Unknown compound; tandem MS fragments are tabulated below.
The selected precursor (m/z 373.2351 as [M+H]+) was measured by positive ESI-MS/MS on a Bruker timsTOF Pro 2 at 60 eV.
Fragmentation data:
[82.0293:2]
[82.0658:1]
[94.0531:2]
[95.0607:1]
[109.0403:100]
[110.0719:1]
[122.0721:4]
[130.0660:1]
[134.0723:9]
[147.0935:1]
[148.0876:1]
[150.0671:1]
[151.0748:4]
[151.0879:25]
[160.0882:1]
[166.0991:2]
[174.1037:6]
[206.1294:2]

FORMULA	C19H28N6O2
SMILES	CCCn1ncc(C(=O)NCC2CC(OC)CN2c2cc(C)ncn2)c1C
